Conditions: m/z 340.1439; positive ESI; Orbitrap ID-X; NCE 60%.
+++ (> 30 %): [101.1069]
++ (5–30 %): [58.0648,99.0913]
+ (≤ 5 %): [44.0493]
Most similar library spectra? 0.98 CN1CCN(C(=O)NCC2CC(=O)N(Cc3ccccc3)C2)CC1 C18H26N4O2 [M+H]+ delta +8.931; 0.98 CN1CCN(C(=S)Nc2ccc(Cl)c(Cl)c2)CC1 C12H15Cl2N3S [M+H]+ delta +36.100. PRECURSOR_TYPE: [M+H]+. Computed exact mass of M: 339.1365. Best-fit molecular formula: C14H21N5O3S. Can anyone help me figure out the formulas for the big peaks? 101.1069 C5H13N2+; 99.0913 C5H11N2+; 58.0648 C3H8N+. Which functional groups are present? tertiary amine; aniline nitrogen; sulfonamide; urea; benzene ring; piperazine. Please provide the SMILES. c12ccc(NC(=O)N3CCN(C)CC3)cc1N(C)S(=O)(=O)N2C.
